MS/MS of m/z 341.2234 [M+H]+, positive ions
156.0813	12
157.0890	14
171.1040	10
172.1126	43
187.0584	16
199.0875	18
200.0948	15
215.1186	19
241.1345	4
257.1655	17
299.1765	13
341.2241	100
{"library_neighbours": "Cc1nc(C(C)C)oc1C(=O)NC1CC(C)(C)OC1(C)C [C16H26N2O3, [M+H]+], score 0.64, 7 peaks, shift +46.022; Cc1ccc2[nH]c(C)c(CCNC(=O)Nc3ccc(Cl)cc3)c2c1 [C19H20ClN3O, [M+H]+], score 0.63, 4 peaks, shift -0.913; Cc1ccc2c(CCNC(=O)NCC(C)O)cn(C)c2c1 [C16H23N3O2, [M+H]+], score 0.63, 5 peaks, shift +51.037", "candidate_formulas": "C16H31F3N2S (+0.3 ppm), C21H28N2O2 (+3.1 ppm), C10H28N8O5 (-6.3 ppm); 28 CHNOPSFCl formulas within 10 ppm", "formula": "C21H28N2O2", "groups": "amide; benzene ring; pyridine", "smiles": "CC(C)c1cc(C(=O)N(C(C)C)C2CCOCC2)c2ccccc2n1", "instrument": "Bruker timsTOF Pro 2", "collision_energy": "20/40/60 eV combined", "ccs": "188.0"}
